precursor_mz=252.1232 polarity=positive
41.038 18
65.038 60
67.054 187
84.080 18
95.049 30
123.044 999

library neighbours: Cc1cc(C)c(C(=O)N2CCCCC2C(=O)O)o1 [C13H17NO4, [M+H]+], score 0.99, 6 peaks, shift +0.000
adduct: [M+H]+
candidate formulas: C13H17NO4 (+0.7 ppm), C8H18ClN5O2 (+4.1 ppm), C14H13N5 (-4.7 ppm); 6 CHNOPSFCl formulas within 5 ppm
formula: C13H17NO4
name: 1-(3,5-dimethylfuran-2-carbonyl)-3-methylpyrrolidine-3-carboxylic acid
smiles: Cc1cc(C)c(C(=O)N2CCC(C)(C(=O)O)C2)o1
instrument: Orbitrap ID-X
collision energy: NCE 60
